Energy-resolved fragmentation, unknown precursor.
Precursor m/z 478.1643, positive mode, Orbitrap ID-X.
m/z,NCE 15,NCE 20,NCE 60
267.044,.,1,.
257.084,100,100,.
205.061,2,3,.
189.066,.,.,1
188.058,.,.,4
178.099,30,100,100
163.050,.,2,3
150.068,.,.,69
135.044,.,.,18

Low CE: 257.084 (C12H17O4S+) most intense. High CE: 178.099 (C11H14O2+) most intense.
adduct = [M+NH4]+
formula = C22H24N2O7S
class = Isoindolines
smiles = CCOc1cc(C(CS(C)(=O)=O)N2C(=O)c3cccc(NC(C)=O)c3C2=O)ccc1OC
name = Apremilast
